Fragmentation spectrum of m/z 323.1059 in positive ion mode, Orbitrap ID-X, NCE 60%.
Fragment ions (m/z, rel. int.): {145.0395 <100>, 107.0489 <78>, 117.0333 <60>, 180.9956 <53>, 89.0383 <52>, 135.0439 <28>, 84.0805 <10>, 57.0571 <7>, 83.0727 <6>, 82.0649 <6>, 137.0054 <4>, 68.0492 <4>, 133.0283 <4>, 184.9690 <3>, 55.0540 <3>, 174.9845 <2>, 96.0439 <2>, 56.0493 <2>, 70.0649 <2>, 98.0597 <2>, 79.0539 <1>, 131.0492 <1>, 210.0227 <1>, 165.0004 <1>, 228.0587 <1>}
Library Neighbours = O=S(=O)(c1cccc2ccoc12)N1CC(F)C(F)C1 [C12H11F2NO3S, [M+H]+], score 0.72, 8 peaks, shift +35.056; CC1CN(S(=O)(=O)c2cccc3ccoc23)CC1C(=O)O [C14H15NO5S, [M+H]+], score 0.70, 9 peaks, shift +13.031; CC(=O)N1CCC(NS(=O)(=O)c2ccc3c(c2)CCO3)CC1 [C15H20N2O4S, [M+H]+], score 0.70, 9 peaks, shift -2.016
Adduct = [M+H]+
Candidate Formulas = C15H18N2O4S (-0.3 ppm), C9H19N6O3PS (+2.9 ppm), C17H19ClO4 (+4.5 ppm); 35 CHNOPSFCl formulas within 5 ppm
Formula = C15H18N2O4S
Diagnostic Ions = 84.0805 = tetrahydropyridinium (piperidine type)
Rdbe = 8
Smiles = CNC(=O)C1CCCN(S(=O)(=O)c2cccc3ccoc23)C1
